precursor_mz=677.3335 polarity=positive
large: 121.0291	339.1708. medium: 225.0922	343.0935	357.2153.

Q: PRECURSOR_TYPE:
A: [2M+H]+
Q: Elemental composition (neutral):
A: C20H22N2O3
Q: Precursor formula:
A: C40H45N4O6+
Q: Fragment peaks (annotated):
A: 339.1708 C20H23N2O3+; 225.0922 C15H13O2+; 121.0291 C7H5O2+
Q: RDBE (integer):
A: 11
Q: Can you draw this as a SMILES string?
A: CC(Oc1ccc(C(=O)N2CCC(C(N)=O)C2)cc1)c1ccccc1
Q: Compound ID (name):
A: 1-[4-(1-phenylethoxy)benzoyl]pyrrolidine-3-carboxamide
Q: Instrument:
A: Bruker timsTOF Pro 2
Q: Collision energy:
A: stepped 20/40/60 eV
Q: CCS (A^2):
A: 252.9
